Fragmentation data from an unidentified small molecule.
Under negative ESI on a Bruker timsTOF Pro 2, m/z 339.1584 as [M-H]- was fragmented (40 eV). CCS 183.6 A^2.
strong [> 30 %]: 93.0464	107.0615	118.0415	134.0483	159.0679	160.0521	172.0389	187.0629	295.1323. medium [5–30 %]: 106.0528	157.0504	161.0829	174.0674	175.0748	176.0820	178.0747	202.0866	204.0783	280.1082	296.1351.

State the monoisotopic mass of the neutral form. 340.1648
Q: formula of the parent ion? C17H19N6O2-
Neutral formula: C17H20N6O2
Sum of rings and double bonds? 11
Inferred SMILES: CC1Cc2c(C(=O)N(C)Cc3nnc4ccccn34)n[nH]c2C(C)O1
